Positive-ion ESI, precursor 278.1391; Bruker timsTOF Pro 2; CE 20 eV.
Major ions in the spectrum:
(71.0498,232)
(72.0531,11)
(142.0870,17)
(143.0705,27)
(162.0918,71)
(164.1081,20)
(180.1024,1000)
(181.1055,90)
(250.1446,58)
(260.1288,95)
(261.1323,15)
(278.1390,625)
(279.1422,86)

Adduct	[M+H]+
Formula	C15H19NO4
Smiles	C1(C(=O)N2CCOC(c3cccc(O)c3)C2)CCCO1
Name	3-{4-[(2R)-oxolane-2-carbonyl]morpholin-2-yl}phenol
